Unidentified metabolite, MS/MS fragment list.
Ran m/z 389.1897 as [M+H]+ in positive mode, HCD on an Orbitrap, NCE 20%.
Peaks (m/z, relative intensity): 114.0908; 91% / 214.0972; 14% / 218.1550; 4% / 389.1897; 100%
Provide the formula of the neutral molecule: C21H28N2O3S. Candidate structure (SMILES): Cc1ccc(S(=O)(=O)NC(CCN2CCC(O)CC2)c2ccccc2)cc1.
